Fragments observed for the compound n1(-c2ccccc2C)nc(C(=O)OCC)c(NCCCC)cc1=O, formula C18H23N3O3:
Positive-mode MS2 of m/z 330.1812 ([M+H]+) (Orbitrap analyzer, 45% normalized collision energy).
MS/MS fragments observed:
(57.0698 16) "C4H9+"
(68.0129 100)
(70.0286 10)
(72.0806 16) "C4H10N+"
(82.0286 11)
(85.0395 34)
(91.0542 8) "C7H7+"
(108.0807 27)
(118.0650 39)
(123.0916 9)
(124.0756 65)
(133.0759 13)
(141.1022 16)
(144.0807 13)
(151.0865 24) "C8H11N2O+"
(187.0866 18) "C11H11N2O+"
(213.1388 14)
(241.1336 20) "C15H17N2O+"
(258.1602 29) "C15H20N3O+"
(330.1811 27) "C18H24N3O3+"
